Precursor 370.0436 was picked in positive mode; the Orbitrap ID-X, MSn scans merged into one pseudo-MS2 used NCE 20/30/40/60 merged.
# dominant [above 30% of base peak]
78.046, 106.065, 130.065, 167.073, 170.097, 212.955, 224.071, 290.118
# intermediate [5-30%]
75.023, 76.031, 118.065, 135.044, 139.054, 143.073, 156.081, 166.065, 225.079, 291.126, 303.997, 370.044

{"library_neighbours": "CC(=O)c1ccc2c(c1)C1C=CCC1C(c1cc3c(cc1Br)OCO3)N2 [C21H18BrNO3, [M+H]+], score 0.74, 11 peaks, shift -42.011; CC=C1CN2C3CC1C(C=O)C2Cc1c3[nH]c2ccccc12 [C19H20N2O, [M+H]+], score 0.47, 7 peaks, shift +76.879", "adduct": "[M+H]+", "formula": "C19H16BrNO2", "smiles": "Brc1cc2c(cc1C1Nc3ccccc3C3C=CCC31)OCO2"}
